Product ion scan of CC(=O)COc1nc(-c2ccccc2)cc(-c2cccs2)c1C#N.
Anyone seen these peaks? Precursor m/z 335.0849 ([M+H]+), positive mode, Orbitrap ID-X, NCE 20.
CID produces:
84.0803 / 0.03, 279.0586 / 0.54 <C16H11N2OS+>, 293.0742 / 0.05 <C17H13N2OS+>, 335.0845 / 1.00 <C19H15N2O2S+>
